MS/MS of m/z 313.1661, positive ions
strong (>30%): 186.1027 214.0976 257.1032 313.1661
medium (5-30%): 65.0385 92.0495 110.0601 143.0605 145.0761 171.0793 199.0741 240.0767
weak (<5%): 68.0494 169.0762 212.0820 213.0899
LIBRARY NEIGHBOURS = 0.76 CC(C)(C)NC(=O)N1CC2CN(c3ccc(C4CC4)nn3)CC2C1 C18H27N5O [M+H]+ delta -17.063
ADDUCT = [M+H]+
CANDIDATE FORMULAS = C8H22FN8O2P (+0.3 ppm), C17H20N4O2 (+0.6 ppm), C13H25FO7 (+1.3 ppm), C15H25N2O3P (-4.7 ppm); 16 CHNOPSFCl formulas within 5 ppm
FORMULA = C17H20N4O2
FRAGMENTS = 257.1032 C13H13N4O2+, 240.0767 C13H10N3O2+, 214.0976 C12H12N3O+, 186.1027 C11H12N3+, 68.0494 C4H6N+
SMILES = CCC(C)NC(=O)c1cc2c(=O)n3cccc(C)c3nc2n1C
INSTRUMENT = Orbitrap ID-X, MSn scans merged into one pseudo-MS2
COLLISION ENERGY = merged NCE 20/40/45/60
